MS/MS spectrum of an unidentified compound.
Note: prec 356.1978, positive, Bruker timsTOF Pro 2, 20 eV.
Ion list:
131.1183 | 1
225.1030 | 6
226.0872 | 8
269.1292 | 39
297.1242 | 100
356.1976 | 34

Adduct [M+H]+ -> M = 356.1978 - 1.0073 = 355.1905 Da
Accurate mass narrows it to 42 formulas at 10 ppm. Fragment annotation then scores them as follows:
C13H31ClN5O2P +0.4 ppm, 100%
C20H25N3O3 +2.6 ppm, 100%
C10H23F2N9O3 +3.7 ppm, 100%
C12H29N5O5S +4.5 ppm, 100%
Equal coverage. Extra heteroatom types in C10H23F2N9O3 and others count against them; C20H25N3O3 stands (+2.6 ppm, RDBE 10).
Breaking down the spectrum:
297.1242 C17H17N2O3+, loss of C3H9N
269.1292 C16H17N2O2+, loss of C4H9NO
226.0872 C14H12NO2+, loss of C6H14N2O
225.1030 C14H13N2O+, loss of C6H13NO2
Suggested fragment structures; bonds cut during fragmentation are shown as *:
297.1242 *C(=O)C(C)NC(=O)Cc1cccc(OCc2cccnc2)c1
269.1292 *C(C)NC(=O)Cc1cccc(OCc2cccnc2)c1
226.0872 *C(=O)Cc1cccc(OCc2cccnc2)c1
Formula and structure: C20H25N3O3; CCN(C)C(=O)C(C)NC(=O)Cc1cccc(OCc2cccnc2)c1
